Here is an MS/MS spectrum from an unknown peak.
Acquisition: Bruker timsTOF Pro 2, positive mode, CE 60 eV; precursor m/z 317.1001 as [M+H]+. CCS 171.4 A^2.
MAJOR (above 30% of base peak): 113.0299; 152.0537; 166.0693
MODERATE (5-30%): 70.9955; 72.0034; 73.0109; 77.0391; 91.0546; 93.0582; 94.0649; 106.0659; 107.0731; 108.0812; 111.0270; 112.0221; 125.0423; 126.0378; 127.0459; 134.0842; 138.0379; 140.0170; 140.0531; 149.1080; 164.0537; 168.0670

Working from [M+H]+: M = 317.1001 - 1.0073 = 316.0928 Da.
Within 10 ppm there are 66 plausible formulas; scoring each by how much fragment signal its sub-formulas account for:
C8H15F3N6O2S -0.3 ppm, 100%
C13H18ClFN4S +1.1 ppm, 99%
C11H14F2N6OS +3.3 ppm, 100%
C13H20N2O3S2 +4.1 ppm, 100%
The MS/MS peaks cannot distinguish C13H20N2O3S2 from C8H15F3N6O2S. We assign C13H20N2O3S2 (+4.1 ppm error, RDBE 5).
Identify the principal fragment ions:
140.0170 C6H6NOS+, loss of C7H15NO2S
127.0459 C6H9NS+, loss of C7H12NO3S
113.0299 C5H7NS+, loss of C8H14NO3S
112.0221 C5H6NS+, loss of C8H15NO3S
111.0270 C6H7S+, loss of C7H14N2O3S
108.0812 C7H10N+, loss of C6H11NO3S2
107.0731 C7H9N+, loss of C6H12NO3S2
106.0659 C7H8N+, loss of C6H13NO3S2
70.9955 C3H3S+, loss of C10H18N2O3S
All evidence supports C13H20N2O3S2 with the connectivity Cc1nc(C)c(C(=O)NCC2(CS(C)(=O)=O)CCC2)s1.
